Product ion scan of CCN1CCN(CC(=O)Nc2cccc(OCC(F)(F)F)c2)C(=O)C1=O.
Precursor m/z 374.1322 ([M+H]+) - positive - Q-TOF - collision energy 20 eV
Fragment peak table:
mz,intensity,formula
127.0870,56,C6H11N2O+
155.0820,42,C7H11N2O2+
183.0772,100,
374.1328,15,C16H19F3N3O4+
